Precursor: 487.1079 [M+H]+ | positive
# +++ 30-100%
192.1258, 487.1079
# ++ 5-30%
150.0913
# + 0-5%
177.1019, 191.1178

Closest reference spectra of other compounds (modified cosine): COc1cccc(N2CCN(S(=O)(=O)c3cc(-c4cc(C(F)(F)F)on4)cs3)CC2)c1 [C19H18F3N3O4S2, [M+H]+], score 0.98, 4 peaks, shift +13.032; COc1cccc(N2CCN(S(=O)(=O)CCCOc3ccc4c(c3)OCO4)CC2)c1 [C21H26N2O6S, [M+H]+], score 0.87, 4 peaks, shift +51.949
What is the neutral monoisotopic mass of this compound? 486.1007
Which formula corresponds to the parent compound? C20H21F3N4O3S2
For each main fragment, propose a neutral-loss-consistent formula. 192.1258 C11H16N2O+; 191.1178 C11H15N2O+; 150.0913 C9H12NO+
What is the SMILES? COc1cccc(N2CCN(S(=O)(=O)c3cc(-c4cc(C(F)(F)F)[nH]n4)sc3C)CC2)c1
Best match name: 1-(3-METHOXYPHENYL)-4-({2-METHYL-5-[5-(TRIFLUOROMETHYL)-1H-PYRAZOL-3-YL]THIOPHEN-3-YL}SULFONYL)PIPERAZINE
Which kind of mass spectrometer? Orbitrap ID-X
Which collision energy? NCE 20
